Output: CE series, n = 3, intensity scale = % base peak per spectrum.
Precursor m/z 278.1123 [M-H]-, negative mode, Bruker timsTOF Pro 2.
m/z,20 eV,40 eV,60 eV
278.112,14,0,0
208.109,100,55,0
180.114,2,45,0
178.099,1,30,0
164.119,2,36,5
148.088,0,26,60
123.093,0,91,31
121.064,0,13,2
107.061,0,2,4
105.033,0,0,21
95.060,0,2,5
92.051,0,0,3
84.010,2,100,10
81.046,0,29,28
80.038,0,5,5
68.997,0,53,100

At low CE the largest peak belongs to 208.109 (C10H14N3O2-); by high CE, 68.997 (CF3-) is largest.
Q: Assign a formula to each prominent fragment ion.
208.109 C10H14N3O2-, 180.114 C9H14N3O-, 178.099 C9H12N3O-, 164.119 C9H14N3-, 148.088 C8H10N3-, 123.093 C7H11N2-, 84.010 C3H2NO2-, 81.046 C4H5N2-
Formula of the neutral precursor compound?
C11H16F3N3O2
Propose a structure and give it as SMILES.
CC(C)Cc1cc(C(=O)NCC(O)C(F)(F)F)[nH]n1
